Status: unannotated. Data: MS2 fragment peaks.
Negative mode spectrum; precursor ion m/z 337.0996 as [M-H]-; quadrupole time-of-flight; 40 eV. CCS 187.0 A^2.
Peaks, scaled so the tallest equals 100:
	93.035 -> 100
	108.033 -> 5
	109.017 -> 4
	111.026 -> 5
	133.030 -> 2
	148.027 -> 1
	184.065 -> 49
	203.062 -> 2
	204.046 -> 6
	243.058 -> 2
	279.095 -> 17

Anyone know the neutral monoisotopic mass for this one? 338.1067. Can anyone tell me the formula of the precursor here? C19H14FN2O3-. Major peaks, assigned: 184.065 C11H8N2O-, 111.026 C6H4FO-, 108.033 C5H4N2O-. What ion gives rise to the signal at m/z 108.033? C5H4N2O-. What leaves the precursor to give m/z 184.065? C8H6FO2. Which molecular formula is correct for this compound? C19H15FN2O3. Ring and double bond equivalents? 13. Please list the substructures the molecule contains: amide, benzene ring, pyridine, aryl fluoride. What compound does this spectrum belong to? N-[6-(4-fluorophenoxy)pyridin-3-yl]-2-phenoxyacetamide. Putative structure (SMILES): c1cccc(OCC(=O)Nc2ccc(Oc3ccc(F)cc3)nc2)c1.
